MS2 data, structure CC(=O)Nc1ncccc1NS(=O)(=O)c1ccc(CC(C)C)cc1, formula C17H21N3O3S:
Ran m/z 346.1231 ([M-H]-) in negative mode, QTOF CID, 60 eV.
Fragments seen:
STRONG: 133.1021 [C10H13-] 197.0642 [C10H13O2S-]
MEDIUM: 63.9623 [O2S-] 106.0420 [C5H4N3-] 107.0488 149.0968
WEAK: 154.0090 [C5H4N3OS-]
